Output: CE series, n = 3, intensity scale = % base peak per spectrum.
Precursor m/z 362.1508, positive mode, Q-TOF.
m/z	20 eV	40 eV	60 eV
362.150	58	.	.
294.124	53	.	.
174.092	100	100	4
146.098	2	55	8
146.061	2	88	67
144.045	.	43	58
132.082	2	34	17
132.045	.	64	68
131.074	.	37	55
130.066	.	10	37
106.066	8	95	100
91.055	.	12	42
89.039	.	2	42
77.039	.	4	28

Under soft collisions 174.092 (C11H12NO+) leads; under hard collisions 106.066 (C7H8N+) leads.
Adduct:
[M+H]+
Assigned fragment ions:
294.124 C17H16N3O2+, 174.092 C11H12NO+, 146.098 C10H12N+, 146.061 C9H8NO+, 144.045 C9H6NO+, 132.082 C9H10N+, 132.045 C8H6NO+, 131.074 C9H9N+
Molecular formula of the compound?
C21H19N3O3
Which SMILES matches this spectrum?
O=C(NCc1cccc(NC(=O)C2CC2)c1)c1cc2ccccc2c(=O)[nH]1
